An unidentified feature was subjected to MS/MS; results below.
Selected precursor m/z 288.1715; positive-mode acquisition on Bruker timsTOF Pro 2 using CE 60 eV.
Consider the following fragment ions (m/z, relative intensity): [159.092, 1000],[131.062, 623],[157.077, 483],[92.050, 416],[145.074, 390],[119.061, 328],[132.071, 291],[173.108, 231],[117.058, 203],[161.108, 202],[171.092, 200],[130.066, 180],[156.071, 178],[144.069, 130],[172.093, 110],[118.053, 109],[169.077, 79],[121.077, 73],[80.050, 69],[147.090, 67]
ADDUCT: [M+H]+
FORMULA: C16H21N3O2
SMILES: O=C(C(O)C1CC1)N1Cc2ncccc2N2CCCC2C1
